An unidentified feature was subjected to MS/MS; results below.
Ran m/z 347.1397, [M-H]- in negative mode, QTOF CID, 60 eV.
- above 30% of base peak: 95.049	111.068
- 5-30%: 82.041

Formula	C16H21ClN6O
Smiles	Cc1n[nH]c(CNC(=O)NCC2CCN(c3ccccc3Cl)C2)n1
